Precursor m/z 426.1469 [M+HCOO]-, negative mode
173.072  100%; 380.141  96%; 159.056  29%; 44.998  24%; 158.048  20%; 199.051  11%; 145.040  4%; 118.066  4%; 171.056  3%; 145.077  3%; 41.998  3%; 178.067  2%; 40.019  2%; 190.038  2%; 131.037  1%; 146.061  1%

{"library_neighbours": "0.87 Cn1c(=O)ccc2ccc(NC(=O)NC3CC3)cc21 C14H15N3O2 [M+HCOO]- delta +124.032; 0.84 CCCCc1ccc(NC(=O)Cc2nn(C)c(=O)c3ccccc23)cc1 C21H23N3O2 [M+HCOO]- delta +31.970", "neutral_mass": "381.1489", "formula": "C21H20FN3O3", "precursor_ion": "C22H21FN3O5-", "neutral_losses": "CH2O2 (formic acid from the adduct) to 380.141", "groups": "amide; methoxy; benzene ring; pyrimidine; aryl fluoride", "smiles": "COc1cc2c(cc1F)CCC2NC(=O)Cn1c(C)nc2ccccc2c1=O", "instrument": "Orbitrap ID-X, MSn scans merged into one pseudo-MS2", "collision_energy": "NCE 15/20/40/60 merged"}
